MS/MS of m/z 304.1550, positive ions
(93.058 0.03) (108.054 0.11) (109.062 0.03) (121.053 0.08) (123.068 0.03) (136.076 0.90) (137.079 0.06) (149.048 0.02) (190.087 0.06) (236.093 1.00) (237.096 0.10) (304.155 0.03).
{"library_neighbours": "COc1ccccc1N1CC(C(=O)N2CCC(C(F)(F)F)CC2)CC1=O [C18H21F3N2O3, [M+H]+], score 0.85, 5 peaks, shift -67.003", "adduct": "[M+H]+", "neutral_mass": "303.1471", "formula": "C17H21NO4", "smiles": "COc1ccc(N2CC(C(=O)OC(C)C3CC3)CC2=O)cc1", "instrument": "Bruker timsTOF Pro 2", "collision_energy": "stepped 20/40/60 eV", "ccs": "177.0"}
